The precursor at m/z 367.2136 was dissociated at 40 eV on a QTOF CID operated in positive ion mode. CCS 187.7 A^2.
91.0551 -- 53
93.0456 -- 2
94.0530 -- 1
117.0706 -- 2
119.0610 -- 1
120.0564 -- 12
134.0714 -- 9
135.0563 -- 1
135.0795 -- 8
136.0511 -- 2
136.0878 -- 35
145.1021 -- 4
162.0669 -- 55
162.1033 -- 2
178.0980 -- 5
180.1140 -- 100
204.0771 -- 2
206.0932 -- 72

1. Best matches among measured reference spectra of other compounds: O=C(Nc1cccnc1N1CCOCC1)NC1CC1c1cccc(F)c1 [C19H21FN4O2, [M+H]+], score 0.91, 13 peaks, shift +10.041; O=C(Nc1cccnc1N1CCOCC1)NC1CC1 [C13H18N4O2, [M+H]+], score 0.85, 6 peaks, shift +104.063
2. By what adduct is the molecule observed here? [M+H]+
3. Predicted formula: C21H26N4O2
4. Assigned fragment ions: 206.0932 C10H12N3O2+, 180.1140 C9H14N3O+, 162.0669 C8H8N3O+, 136.0878 C7H10N3+, 91.0551 C7H7+
5. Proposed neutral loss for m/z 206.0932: C11H15N
6. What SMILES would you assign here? O=C(Nc1cccnc1N1CCOCC1)NC(Cc1ccccc1)C1CC1
